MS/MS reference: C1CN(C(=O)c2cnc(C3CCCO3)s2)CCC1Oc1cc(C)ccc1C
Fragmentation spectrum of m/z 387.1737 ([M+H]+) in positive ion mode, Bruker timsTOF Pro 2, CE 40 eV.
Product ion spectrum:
84.0813 [19](C5H10N+)  137.0297 [90](C7H7NS+)  138.0013 [29](C6H4NOS+)
151.0454 [47](C8H9NS+)  154.0325 [45](C7H8NOS+)  155.0396 [35](C7H9NOS+)
169.0562 [21](C8H11NOS+)  182.0274 [100](C8H8NO2S+)  247.0906 [30](C13H15N2OS+)
265.1009 [21]  369.1641 [26](C21H25N2O2S+)  387.1746 [27](C21H27N2O3S+)
Ion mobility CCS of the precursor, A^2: 205.1
